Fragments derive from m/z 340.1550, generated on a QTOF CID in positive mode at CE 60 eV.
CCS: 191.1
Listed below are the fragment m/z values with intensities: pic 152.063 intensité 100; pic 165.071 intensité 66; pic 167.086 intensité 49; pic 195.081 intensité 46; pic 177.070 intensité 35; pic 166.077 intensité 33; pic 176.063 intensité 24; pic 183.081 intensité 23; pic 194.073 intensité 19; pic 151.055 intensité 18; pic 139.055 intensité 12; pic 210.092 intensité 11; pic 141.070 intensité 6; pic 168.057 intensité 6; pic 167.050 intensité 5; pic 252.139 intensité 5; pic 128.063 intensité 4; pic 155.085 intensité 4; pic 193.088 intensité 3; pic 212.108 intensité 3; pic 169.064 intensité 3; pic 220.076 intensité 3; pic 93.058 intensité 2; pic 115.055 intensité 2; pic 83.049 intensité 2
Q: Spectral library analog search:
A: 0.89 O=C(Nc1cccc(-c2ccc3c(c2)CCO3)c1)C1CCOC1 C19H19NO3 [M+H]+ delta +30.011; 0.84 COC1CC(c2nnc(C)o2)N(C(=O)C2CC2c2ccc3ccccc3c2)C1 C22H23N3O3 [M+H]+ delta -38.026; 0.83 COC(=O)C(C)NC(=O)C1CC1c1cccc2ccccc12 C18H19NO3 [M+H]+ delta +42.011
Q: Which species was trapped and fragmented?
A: [M+H]+
Q: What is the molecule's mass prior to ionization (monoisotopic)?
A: 339.1471
Q: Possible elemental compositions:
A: C13H27ClN3O3P (-0.4 ppm), C20H21NO4 (+2.0 ppm), C10H19F6N5O (-4.9 ppm), C9H22F4N5O2P (+8.8 ppm); 46 CHNOPSFCl formulas within 10 ppm
Q: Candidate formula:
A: C20H21NO4
Q: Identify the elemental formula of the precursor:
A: C20H22NO4+
Q: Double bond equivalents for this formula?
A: 11
Q: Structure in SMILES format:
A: CC(C)(CC(=O)Nc1cccc(-c2ccc3c(c2)CCO3)c1)C(=O)O
